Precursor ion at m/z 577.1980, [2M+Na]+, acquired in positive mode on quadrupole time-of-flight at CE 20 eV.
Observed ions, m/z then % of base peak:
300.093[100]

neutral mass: 277.1038
formula: C11H14F3N3O2
